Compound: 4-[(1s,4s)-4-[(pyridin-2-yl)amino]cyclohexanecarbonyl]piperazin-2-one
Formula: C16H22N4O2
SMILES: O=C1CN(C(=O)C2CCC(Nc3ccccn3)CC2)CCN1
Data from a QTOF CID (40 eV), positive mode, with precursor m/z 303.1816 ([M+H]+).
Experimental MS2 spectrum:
> 30 %: [95.0611 [C5H7N2+] 99.0559 [C4H7N2O+] 152.1074 [C9H14NO+]]
5–30 %: [78.0347 [C5H4N+] 81.0709 [C6H9+] 98.0608 [C5H8NO+] 101.0718 [C4H9N2O+] 163.1236 [C10H15N2+] 181.1348 [C10H17N2O+] 185.1084 [C12H13N2+] 203.1187 [C12H15N2O+] 209.1290 [C11H17N2O2+]]
